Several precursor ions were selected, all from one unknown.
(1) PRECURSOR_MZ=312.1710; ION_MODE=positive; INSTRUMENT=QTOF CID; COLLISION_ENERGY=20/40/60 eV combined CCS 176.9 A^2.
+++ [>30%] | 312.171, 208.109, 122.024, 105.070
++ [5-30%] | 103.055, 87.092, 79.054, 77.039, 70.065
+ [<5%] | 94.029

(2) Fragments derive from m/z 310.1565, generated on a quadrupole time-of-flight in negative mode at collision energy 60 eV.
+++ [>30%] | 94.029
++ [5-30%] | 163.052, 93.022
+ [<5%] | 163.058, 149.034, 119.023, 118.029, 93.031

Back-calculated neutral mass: 311.1637 from 312.1710 as [M+H]+; 311.1638 from 310.1565 as [M-H]-.
{"formula": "C18H21N3O2", "fragments": "from the [M+H]+ precursor, 208.109 C10H14N3O2+, 122.024 C6H4NO2+, 105.070 C8H9+, 103.055 C8H7+, 77.039 C6H5+", "smiles": "CC(c1ccccc1)N1CCC(NC(=O)c2ccc(O)nc2)C1"}
